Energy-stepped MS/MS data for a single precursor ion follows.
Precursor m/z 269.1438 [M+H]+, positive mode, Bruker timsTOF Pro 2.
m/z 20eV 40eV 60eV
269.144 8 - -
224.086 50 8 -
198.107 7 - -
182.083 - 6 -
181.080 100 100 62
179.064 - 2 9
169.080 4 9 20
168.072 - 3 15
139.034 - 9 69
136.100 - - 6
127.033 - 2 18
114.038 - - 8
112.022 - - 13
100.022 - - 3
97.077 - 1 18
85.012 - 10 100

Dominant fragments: 224.086 C10H14N3OS+; 181.080 C9H13N2S+; 169.080 C8H13N2S+; 168.072 C8H12N2S+; 139.034 C6H7N2S+; 127.033 C5H7N2S+; 112.022 C5H6NS+; 97.077 C5H9N2+
Formula: C12H20N4OS
Which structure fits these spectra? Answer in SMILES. CCNC(=O)NCCc1csc(N2CCCC2)n1
